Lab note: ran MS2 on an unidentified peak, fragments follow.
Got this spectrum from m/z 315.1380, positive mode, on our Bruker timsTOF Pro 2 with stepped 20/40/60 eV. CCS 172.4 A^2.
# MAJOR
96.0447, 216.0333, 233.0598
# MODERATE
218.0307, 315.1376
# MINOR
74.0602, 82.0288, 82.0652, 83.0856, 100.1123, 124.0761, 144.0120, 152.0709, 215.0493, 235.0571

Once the [M+H]+ adduct is accounted for, M = 315.1380 - 1.0073 = 314.1307 Da.
47 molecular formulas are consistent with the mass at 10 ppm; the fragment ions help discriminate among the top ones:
C12H16F2N6O2 +1.4 ppm, 96%
C14H22N2O4S +2.2 ppm, 96%
C7H17ClF2N10 +4.1 ppm, 94%
C15H15FN6O +5.0 ppm, 96%
C8H23N6O3PS +5.5 ppm, 94%
Candidates C14H22N2O4S and C12H16F2N6O2 share identical fragment coverage; final call C14H22N2O4S (+2.2 ppm, RDBE 5).
Main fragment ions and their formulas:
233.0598 C8H13N2O4S+, loss of C6H10
216.0333 C8H10NO4S+, loss of C6H13N
144.0120 C5H6NO2S+, loss of C9H17NO2
124.0761 C7H10NO+, loss of C7H13NO3S
96.0447 C5H6NO+, loss of C9H17NO3S
83.0856 C6H11+, loss of C8H12N2O4S
Suggested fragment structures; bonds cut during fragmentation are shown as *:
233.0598 *NC(=O)C(C)S(=O)(=O)Cc1cc(C)on1
216.0333 *C(=O)C(C)S(=O)(=O)Cc1cc(C)on1
124.0761 *C(=O)NC1CCCCC1
96.0447 *Cc1cc(C)on1
Solution: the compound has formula C14H22N2O4S and SMILES Cc1cc(CS(=O)(=O)C(C)C(=O)NC2CCCCC2)no1.
